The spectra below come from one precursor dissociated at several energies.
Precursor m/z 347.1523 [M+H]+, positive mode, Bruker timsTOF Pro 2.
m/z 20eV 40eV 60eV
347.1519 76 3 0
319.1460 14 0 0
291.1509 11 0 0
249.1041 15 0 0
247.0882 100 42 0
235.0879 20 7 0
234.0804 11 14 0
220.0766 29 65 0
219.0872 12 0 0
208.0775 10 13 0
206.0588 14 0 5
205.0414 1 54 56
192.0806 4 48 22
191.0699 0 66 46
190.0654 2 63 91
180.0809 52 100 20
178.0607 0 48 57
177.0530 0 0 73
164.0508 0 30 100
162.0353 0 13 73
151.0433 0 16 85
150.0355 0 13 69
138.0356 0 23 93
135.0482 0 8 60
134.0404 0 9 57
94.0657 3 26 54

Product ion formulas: 219.0872 C10H11N4O2+; 178.0607 C8H8N3O2+; 164.0508 C9H7FNO+; 162.0353 C9H5FNO+; 150.0355 C8H5FNO+; 138.0356 C7H5FNO+; 135.0482 C8H6FN+; 134.0404 C8H5FN+
Formula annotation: C17H19FN4O3
Any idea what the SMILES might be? CC1CN(C(=O)c2cn(CC3(C)COC3)nn2)c2cccc(F)c2O1
